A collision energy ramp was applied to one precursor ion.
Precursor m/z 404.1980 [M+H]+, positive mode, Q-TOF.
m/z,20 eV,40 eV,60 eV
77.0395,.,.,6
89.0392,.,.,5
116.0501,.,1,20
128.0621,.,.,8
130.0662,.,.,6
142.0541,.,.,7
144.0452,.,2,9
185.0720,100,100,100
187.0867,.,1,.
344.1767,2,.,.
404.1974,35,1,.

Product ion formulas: 185.0720 C11H9N2O+. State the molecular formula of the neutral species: C24H25N3O3. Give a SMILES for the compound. c1cccc(C2(C(=O)OC)CCN(C(=O)c3cn(-c4ccccc4)nc3C)CC2)c1.
